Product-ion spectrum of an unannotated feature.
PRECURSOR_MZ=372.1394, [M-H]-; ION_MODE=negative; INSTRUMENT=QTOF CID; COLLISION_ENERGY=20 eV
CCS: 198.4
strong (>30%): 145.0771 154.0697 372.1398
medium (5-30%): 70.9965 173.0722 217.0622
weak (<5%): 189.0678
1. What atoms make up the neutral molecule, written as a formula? C19H23N3O3S
2. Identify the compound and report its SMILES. Cc1nc(C(C)(C)C)sc1C(=O)NCc1cccc(N2CCOC2=O)c1
